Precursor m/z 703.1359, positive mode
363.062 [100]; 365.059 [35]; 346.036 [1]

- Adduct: [2M+Na]+
- Monoisotopic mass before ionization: 340.0727
- What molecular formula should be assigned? C17H13ClN4O2
- Which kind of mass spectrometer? Bruker timsTOF Pro 2
- Which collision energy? 20/40/60 eV combined
- Collision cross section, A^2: 241.7
